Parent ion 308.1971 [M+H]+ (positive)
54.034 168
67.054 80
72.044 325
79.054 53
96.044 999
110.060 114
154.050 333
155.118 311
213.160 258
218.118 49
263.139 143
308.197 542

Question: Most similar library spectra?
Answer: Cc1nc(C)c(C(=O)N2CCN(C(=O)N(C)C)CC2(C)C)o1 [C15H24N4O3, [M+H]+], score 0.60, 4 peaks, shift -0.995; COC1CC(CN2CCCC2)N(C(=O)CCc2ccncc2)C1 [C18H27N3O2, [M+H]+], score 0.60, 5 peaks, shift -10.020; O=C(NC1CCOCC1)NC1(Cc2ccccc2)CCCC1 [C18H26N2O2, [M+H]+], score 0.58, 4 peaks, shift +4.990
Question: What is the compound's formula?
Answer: C16H25N3O3
Question: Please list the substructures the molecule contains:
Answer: amide, tertiary amine, piperidine, pyrrolidine
Question: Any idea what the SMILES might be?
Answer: Cc1cnc(COCC(=O)N2CCC3(CCCN3C)CC2)o1
Question: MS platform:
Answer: Orbitrap ID-X
Question: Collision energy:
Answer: NCE 20/30/60 merged
